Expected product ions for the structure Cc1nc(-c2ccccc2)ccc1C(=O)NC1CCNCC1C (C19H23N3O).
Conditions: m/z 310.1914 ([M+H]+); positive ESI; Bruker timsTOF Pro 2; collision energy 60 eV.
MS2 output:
91.055 = 0.06; 115.055 = 0.30; 128.063 = 0.14; 140.050 = 0.05; 141.070 = 1.00
151.055 = 0.18; 153.058 = 0.33; 166.066 = 0.08; 167.074 = 0.80; 168.081 = 0.63
170.097 = 0.04; 196.076 = 0.11
